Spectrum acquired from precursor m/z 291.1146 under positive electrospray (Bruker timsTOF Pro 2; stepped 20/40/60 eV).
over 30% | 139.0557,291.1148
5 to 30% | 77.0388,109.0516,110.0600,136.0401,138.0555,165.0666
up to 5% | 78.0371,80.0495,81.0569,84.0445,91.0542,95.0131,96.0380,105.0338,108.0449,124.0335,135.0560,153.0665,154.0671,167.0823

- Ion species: [M+H]+
- Which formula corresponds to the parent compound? C15H15FN2O3
- SMILES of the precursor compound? Fc1cc(CNC(=O)c2ccc(=O)n(C)c2)ccc1OC
